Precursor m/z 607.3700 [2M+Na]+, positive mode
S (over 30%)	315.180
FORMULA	C15H24N4O2
FRAGMENTS	315.180 C15H24N4NaO2+
INSTRUMENT	Bruker timsTOF Pro 2
COLLISION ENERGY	20/40/60 eV combined
CCS	235.0
